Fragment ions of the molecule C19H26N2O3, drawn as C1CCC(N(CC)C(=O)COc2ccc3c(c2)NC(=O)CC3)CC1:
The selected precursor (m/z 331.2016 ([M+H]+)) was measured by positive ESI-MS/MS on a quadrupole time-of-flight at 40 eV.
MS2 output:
83.086:7[C6H11+] 86.060:8[C4H8NO+] 87.068:4[C4H9NO+] 88.076:10[C4H10NO+] 98.097:4[C6H12N+] 112.076:4[C6H10NO+] 118.066:6[C8H8N+] 122.061:4[C7H8NO+] 126.128:7[C8H16N+] 134.061:5[C8H8NO+] 135.069:14[C8H9NO+] 146.061:42[C9H8NO+] 148.076:22[C9H10NO+] 162.055:3[C9H8NO2+] 163.064:34[C9H9NO2+] 164.071:34[C9H10NO2+] 176.071:100[C10H10NO2+] 204.066:9[C11H10NO3+] 207.112:2[C11H15N2O2+] 249.124:8[C13H17N2O3+]
CCS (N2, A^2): 190.2
